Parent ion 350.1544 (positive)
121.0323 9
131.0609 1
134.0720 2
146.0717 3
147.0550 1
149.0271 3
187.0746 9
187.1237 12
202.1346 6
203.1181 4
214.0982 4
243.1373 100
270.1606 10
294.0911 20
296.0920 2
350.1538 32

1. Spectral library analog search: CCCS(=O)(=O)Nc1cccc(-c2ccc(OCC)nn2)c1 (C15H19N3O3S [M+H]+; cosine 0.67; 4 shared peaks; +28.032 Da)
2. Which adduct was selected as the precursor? [M+H]+
3. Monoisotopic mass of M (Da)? 349.1460
4. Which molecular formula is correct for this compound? C17H23N3O3S
5. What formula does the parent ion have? C17H24N3O3S+
6. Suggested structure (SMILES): CS(=O)(=O)CCCc1nc(-c2ccc(N3CCCCC3)cc2)no1
7. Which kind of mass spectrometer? Bruker timsTOF Pro 2
8. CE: 40 eV
9. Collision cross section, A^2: 194.1
